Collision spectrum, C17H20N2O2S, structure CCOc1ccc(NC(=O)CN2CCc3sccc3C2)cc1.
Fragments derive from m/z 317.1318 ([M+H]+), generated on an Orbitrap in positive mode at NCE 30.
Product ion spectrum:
| m/z | rel. int. | ion |
|---|---|---|
| 317.1319 | 8 | C17H21N2O2S+ |
| 207.1128 | 64 | C11H15N2O2+ |
| 152.0527 | 100 | C8H10NS+ |
| 150.0912 | 70 | C9H12NO+ |
| 123.0261 | 9 | C7H7S+ |
